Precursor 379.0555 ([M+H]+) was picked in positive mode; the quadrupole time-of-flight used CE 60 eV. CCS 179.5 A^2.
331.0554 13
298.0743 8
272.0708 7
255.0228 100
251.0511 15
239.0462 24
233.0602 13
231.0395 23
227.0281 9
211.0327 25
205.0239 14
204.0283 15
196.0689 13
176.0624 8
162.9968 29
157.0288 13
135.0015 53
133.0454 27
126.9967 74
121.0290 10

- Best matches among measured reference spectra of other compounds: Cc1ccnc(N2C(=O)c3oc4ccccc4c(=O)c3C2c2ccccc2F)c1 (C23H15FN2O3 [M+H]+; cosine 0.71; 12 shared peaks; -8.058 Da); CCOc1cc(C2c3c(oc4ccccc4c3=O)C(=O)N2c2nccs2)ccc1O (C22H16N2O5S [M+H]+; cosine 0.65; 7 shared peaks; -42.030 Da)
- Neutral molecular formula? C20H11FN2O3S
- What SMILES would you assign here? O=C1c2oc3ccccc3c(=O)c2C(c2ccccc2F)N1c1nccs1
